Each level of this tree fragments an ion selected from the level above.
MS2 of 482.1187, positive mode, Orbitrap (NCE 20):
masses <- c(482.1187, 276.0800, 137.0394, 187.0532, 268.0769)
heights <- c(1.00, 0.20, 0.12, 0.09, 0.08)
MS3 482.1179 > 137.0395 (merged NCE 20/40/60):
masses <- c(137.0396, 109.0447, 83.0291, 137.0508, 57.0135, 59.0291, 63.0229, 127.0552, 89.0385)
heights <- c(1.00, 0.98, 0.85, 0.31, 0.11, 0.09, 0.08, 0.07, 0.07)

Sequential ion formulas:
C24H21FN3O5S+ -(C16H15N3O4S)-> C8H6FO+
Which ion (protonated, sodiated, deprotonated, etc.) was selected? [M+H]+. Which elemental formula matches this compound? C24H20FN3O5S. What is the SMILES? CCOC(=O)c1sc(N2C(=O)C(=O)C(=C(O)c3ccc(C)c(F)c3)C2c2cccnc2)nc1C.
